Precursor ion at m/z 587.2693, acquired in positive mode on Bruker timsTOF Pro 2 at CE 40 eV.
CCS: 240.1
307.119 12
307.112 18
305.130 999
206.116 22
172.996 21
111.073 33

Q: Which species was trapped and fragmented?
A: [2M+Na]+
Q: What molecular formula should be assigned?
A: C14H22N2O2S
Q: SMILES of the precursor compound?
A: C1CCCCC(NC(=O)COC)(c2nc(C)cs2)C1
